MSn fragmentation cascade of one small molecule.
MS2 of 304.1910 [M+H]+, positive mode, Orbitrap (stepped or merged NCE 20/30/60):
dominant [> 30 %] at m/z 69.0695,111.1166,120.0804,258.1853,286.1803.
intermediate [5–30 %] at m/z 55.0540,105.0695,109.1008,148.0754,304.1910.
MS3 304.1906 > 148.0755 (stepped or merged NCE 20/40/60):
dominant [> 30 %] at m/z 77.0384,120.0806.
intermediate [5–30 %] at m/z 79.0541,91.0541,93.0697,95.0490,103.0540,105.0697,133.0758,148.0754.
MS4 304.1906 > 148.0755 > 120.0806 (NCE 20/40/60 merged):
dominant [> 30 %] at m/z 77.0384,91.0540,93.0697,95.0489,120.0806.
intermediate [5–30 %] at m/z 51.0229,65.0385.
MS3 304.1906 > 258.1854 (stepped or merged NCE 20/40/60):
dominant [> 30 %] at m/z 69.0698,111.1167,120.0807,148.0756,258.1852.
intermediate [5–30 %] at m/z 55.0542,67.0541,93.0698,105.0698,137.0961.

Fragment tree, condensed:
C18H26NO3+ -(C9H16O2)-> C9H10NO+ -(CO)-> C8H10N+
C18H26NO3+ -(CH2O2)-> C17H24NO+
formula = C18H25NO3
smiles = Cc1ccc(NC(=O)C2CCC(C)(C(=O)O)C2(C)C)cc1C
